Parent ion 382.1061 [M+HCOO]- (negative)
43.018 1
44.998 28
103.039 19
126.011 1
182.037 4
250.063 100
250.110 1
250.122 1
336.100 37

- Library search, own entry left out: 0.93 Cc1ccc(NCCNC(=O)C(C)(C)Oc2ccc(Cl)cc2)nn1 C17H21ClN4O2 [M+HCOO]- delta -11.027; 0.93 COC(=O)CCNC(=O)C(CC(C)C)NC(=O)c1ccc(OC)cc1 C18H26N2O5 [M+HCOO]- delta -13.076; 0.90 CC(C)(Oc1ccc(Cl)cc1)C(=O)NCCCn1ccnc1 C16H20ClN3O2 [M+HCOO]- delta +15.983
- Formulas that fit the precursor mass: C17H20ClNO4 (-0.6 ppm), C8H22ClFN5O4P (-0.9 ppm), C18H21ClFNS (+3.5 ppm); 35 CHNOPSFCl formulas within 5 ppm
- Suggest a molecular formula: C17H20ClNO4
- Key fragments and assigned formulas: 336.100 C17H19ClNO4-; 250.063 C13H13ClNO2-
- SMILES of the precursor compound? CC(C)(Oc1ccc(Cl)cc1)C(=O)NCCC(O)c1ccco1
- Which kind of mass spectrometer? Orbitrap ID-X
- CE: NCE 15
